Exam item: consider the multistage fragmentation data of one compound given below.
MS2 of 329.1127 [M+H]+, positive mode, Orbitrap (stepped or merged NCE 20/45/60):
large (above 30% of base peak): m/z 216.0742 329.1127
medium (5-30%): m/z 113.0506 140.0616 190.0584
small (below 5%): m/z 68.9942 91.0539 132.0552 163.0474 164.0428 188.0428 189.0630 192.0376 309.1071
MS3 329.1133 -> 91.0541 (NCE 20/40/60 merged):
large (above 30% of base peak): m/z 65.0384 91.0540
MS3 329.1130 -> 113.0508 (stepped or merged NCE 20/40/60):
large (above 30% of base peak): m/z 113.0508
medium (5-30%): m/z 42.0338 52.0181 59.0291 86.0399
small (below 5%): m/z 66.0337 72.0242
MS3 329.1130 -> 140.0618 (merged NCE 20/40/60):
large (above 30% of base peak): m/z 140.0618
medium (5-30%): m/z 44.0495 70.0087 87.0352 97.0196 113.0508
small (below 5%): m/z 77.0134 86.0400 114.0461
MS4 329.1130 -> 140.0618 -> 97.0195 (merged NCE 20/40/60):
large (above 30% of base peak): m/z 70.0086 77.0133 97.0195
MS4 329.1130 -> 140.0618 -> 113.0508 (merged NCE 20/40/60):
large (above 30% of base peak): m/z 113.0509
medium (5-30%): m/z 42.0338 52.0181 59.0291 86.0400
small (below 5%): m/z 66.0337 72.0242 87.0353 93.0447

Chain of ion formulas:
C13H13F4N6+ -(C7H6F3N3)-> C6H7FN3+ -(C2H5N)-> C4H2FN2+
C13H13F4N6+ -(C7H6F3N3)-> C6H7FN3+ -(CHN)-> C5H6FN2+
formula	C13H12F4N6
smiles	N1(c2ccc(C(F)(F)F)nn2)CCN(c2ncncc2F)CC1
